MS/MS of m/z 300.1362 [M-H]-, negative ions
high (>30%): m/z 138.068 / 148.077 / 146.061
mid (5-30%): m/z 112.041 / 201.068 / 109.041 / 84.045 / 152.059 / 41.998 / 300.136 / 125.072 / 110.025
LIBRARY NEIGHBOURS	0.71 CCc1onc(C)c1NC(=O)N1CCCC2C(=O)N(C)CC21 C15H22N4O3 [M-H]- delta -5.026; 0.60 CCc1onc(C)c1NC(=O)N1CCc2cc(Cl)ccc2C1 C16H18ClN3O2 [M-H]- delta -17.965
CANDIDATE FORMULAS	C8H21ClFN7O2 (+1.8 ppm), C14H24NO4P (-2.7 ppm), C16H19N3O3 (+2.8 ppm), C8H23N5O5S (+4.9 ppm); 14 CHNOPSFCl formulas within 5 ppm
FORMULA	C16H19N3O3
SMILES	CCc1onc(C)c1NC(=O)N1CCc2ccc(O)cc2C1
INSTRUMENT	Orbitrap ID-X
COLLISION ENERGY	NCE 30
